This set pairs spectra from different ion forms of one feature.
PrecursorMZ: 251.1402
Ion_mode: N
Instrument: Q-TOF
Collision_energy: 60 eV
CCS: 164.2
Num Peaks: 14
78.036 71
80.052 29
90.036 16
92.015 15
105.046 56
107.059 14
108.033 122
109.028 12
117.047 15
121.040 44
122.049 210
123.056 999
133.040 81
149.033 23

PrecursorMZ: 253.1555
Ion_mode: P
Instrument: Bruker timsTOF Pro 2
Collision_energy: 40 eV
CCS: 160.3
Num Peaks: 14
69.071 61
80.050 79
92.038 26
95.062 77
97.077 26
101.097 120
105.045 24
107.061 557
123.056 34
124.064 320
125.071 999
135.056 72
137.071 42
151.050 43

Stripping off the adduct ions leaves 252.1475 from 251.1402 as [M-H]-; 252.1482 from 253.1555 as [M+H]+.
FORMULA: C13H20N2O3
FRAGMENTS: from the [M-H]- precursor, 133.040 C7H5N2O-, 123.056 C6H7N2O-, 122.049 C6H6N2O-, 108.033 C5H4N2O-, 78.036 C5H4N-
SMILES: CCC(C)C(OC)C(=O)Nc1ccc(C)nc1O
